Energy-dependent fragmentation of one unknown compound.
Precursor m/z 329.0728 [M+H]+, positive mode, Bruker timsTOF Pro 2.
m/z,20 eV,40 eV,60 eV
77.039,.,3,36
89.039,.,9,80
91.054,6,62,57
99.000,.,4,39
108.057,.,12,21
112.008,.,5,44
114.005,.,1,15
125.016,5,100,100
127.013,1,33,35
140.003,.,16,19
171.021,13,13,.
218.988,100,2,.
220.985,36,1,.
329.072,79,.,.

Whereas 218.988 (C8H8ClO3S+) is the most intense fragment under gentle conditions, 125.016 (C7H6Cl+) prevails under harsh ones.
For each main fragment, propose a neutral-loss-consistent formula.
218.988 C8H8ClO3S+, 140.003 C7H5ClO+, 125.016 C7H6Cl+, 91.054 C7H7+, 89.039 C7H5+, 77.039 C6H5+
Which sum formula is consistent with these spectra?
C14H17ClN2O3S
Give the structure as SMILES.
COc1cc(C)c(Cl)cc1S(=O)(=O)n1ccnc1C(C)C
